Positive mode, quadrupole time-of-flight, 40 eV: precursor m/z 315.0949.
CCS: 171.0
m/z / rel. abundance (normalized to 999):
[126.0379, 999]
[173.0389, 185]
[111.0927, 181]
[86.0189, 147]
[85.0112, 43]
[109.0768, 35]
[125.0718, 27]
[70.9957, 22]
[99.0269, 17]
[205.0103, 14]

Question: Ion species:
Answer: [M+H]+
Question: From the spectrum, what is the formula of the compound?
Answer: C12H18N4O2S2
Question: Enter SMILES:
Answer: O=S(=O)(NCc1nc(C)c(C)s1)c1c(C)nn(C)c1C
